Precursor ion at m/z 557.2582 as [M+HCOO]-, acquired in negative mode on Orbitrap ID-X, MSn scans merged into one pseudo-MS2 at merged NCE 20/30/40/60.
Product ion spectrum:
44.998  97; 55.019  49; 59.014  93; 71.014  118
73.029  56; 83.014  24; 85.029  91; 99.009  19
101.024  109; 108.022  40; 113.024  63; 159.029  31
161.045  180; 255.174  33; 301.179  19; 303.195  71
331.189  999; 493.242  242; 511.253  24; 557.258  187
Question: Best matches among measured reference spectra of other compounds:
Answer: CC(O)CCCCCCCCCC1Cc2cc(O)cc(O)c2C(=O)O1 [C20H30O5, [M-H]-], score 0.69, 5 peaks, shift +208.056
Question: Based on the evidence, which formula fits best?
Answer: C26H40O10
Question: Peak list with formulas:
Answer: 493.242 C26H37O9-; 331.189 C20H27O4-; 161.045 C6H9O5-; 101.024 C4H5O3-; 85.029 C4H5O2-; 71.014 C3H3O2-; 59.014 C2H3O2-; 44.998 CHO2-
Question: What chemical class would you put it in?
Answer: Organooxygen compounds / Carbohydrates and carbohydrate conjugates
Question: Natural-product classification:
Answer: Terpenoids > Diterpenoids > Labdane diterpenoids
Question: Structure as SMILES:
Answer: C=C1CCC2C(C)(CO)C(OC3OC(CO)C(O)C(O)C3O)CCC2(C)C1CC=C1C(=O)OCC1O
Question: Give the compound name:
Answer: 3-O-beta-D-Glucopyranosylandrographolide
